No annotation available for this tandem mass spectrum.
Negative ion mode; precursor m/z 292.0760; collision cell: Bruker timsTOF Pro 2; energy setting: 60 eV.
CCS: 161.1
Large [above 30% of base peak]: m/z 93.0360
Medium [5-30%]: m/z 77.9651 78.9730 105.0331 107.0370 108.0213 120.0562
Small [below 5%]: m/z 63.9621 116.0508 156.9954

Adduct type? [M-H]-. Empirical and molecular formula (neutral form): C13H15N3O3S. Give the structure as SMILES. COc1ccccc1S(=O)(=O)N1CC(c2cc[nH]n2)C1.
